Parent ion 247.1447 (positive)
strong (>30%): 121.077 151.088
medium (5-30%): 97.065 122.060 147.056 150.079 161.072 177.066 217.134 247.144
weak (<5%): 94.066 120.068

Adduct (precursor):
[M+H]+
What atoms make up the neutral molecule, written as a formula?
C14H18N2O2
Top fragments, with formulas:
177.066 C9H9N2O2+; 151.088 C8H11N2O+; 150.079 C8H10N2O+; 147.056 C8H7N2O+; 121.077 C7H9N2+
Top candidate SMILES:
CC1(C)CC1C(=O)Nc1cnc2c(c1)COCC2
Molecule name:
(1S)-2,2-dimethyl-N-{5H,7H,8H-pyrano[4,3-b]pyridin-3-yl}cyclopropane-1-carboxamide
MS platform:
Bruker timsTOF Pro 2
CE:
40 eV
Collision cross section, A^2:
163.4
